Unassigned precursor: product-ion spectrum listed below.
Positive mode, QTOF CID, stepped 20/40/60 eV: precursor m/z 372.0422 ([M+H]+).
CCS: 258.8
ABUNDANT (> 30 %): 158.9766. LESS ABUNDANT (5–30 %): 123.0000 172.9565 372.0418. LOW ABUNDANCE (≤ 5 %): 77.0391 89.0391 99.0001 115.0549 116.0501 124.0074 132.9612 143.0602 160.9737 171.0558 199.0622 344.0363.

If [M+H]+ is correct, the neutral compound is 372.0422 - 1.0073 = 371.0349 Da.
Accurate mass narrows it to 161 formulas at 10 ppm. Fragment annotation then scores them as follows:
C14H12Cl2FN5O2 -0.8 ppm, 100%
C12H8ClF2N7O3 +1.1 ppm, 100%
C17H11Cl2N5O +2.3 ppm, 98%
Candidate C17H11Cl2N5O preferred (+2.3 ppm, RDBE 14); candidates such as C14H12Cl2FN5O2 achieve the same coverage only with more heteroatom kinds.
Product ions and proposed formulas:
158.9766 C7H5Cl2+, loss of C10H7N5O
124.0074 C7H5Cl+, loss of C10H7ClN5O
123.0000 C7H4Cl+, loss of C10H8ClN5O
89.0391 C7H5+, loss of C10H7Cl2N5O
Which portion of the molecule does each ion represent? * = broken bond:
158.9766 *Cc1cc(Cl)ccc1Cl
Match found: C17H11Cl2N5O / Clc1ccc(Cl)cc1Cn1nnc2c(cnn2-c2ccccc2)c1=O
